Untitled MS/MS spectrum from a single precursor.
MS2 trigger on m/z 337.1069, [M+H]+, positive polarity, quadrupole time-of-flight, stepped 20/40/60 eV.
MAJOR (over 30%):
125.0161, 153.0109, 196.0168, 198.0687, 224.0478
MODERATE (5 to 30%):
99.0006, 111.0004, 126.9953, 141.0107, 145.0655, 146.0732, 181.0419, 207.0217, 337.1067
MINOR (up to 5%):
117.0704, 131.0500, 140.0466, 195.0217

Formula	C15H17ClN4O3
Smiles	Cc1nc(CNC(=O)N2CCC(Oc3ccc(Cl)cc3)C2)no1
